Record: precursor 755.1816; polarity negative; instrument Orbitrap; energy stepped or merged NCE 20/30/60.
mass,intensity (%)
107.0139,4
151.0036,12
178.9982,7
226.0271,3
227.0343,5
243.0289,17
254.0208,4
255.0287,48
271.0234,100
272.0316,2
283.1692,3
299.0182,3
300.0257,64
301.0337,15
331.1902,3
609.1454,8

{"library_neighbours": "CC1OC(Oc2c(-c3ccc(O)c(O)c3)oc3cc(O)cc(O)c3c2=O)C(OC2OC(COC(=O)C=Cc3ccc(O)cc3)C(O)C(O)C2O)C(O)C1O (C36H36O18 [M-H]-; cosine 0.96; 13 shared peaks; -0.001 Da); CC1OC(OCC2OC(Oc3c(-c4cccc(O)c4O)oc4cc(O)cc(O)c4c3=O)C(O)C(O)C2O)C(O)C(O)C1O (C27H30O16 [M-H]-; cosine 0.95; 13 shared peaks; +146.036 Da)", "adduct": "[M-H]-", "formula": "C36H36O18", "fragments": "609.1454 C27H29O16-; 301.0337 C15H9O7-; 300.0257 C15H8O7-; 271.0234 C14H7O6-; 255.0287 C14H7O5-; 243.0289 C13H7O5-; 227.0343 C13H7O4-; 151.0036 C7H3O4-", "class": "Phenylpropanoids and polyketides > Flavonoids > Flavonoid glycosides", "name": "Variabiloside E", "smiles": "o1c(-c2ccc(O)c(O)c2)c(OC2OC(COC3OC(C)C(O)C(O)C3O)C(OC(=O)C=Cc3ccc(O)cc3)C(O)C2O)c(=O)c2c(O)cc(O)cc12"}
